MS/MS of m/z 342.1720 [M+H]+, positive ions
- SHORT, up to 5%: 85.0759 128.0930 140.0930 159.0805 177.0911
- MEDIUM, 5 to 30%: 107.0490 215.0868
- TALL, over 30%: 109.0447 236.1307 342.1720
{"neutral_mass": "341.1652", "candidate_formulas": "C18H28FNS2 (0.0 ppm), C14H25F2NO6 (-0.8 ppm), C18H20FN5O (-1.4 ppm); 19 CHNOPSFCl formulas within 5 ppm", "formula": "C18H20FN5O", "smiles": "CCCn1nnnc1NCc1ccccc1OCc1ccc(F)cc1", "instrument": "Orbitrap ID-X", "collision_energy": "NCE 20%"}
